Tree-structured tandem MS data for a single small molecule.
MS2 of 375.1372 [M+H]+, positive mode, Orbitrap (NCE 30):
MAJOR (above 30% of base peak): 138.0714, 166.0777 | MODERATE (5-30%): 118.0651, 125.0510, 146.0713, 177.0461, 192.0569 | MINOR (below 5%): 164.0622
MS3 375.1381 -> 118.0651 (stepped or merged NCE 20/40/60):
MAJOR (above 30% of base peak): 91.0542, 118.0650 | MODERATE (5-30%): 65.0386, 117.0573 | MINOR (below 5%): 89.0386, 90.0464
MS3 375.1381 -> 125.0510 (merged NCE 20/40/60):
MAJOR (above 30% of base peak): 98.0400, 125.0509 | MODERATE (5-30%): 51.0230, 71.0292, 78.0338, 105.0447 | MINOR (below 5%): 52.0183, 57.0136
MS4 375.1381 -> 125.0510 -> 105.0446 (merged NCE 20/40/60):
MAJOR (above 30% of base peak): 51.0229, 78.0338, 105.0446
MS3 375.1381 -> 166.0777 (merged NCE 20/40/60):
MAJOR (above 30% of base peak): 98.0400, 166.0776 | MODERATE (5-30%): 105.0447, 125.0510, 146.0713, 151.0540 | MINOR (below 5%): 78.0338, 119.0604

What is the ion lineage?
C17H17F2N6O2+ -(C9H9F2N5O2)-> C8H8N+
C17H17F2N6O2+ -(C11H11FN4O2)-> C6H6FN2+ -(FH)-> C6H5N2+
FORMULA: C17H16F2N6O2
SMILES: Cc1nnnn1-c1cc(NC(=O)NCC(O)c2ccc(F)cc2)ccc1F
